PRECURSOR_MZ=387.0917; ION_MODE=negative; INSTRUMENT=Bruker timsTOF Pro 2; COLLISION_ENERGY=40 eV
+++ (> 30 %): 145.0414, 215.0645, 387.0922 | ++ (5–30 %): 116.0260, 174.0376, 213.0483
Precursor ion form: [M-H]-
Formula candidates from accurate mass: C21H16N4O2S (-1.1 ppm), C17H18F2O8 (+5.2 ppm), C21H16ClF3N2 (+9.2 ppm), C10H21F5N4O2S2 (-9.4 ppm); 173 CHNOPSFCl formulas within 10 ppm
Identify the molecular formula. C21H16N4O2S
Inferred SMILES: Cc1nc(-c2ccc3c(c2)CCN3C(=O)c2n[nH]c(=O)c3ccccc23)cs1
